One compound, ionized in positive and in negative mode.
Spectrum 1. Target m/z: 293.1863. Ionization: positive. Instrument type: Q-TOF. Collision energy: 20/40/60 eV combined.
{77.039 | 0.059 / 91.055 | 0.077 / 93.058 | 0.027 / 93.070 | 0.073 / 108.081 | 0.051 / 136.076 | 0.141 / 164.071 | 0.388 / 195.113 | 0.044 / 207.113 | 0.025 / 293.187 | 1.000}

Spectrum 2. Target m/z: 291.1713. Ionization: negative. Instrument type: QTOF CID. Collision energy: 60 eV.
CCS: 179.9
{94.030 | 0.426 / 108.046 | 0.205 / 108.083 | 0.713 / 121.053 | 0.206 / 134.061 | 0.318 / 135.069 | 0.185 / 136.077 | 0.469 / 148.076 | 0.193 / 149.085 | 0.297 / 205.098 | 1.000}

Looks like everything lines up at 292.1790 from 293.1863 as [M+H]+; 292.1786 from 291.1713 as [M-H]- neutral.
- What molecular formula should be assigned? C16H24N2O3
- Product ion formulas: from the [M-H]- precursor, 205.098 C11H13N2O2-, 136.077 C8H10NO-, 134.061 C8H8NO-, 108.083 C7H10N-, 94.030 C5H4NO-
- What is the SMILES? N(C)(CC1CCCOC1)C(=O)c1cc(O)nc(C(C)C)c1
